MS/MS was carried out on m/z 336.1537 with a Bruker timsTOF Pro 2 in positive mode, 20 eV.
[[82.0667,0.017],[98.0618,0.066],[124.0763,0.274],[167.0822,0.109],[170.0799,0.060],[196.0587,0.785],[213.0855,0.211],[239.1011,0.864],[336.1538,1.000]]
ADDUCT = [M+H]+
FORMULA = C14H20F3N3O3
GROUPS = alcohol; urea; piperidine; trifluoromethyl
SMILES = Cc1noc(C)c1C(C)NC(=O)N1CCC(O)(C(F)(F)F)CC1
